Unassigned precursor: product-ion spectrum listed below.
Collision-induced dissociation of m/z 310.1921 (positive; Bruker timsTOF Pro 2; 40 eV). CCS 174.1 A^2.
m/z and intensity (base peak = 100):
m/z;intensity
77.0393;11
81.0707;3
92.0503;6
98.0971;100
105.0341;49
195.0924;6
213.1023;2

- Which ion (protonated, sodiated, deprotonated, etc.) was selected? [M+H]+
- Monoisotopic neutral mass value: 309.1841
- Looking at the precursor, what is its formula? C19H24N3O+
- Annotate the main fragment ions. 105.0341 C7H5O+; 98.0971 C6H12N+; 77.0393 C6H5+
- Peak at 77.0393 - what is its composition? C6H5+
- Neutral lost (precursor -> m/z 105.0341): C12H19N3
- Characteristic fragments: 105.0341 = benzoyl; 77.0393 = phenyl
- Which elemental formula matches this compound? C19H23N3O
- IHD? 10
- Functional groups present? amide; secondary amine; benzene ring; pyridine
- Putative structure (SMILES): O=C(c1ccccc1)N(Cc1ccccn1)C1CCCNCC1
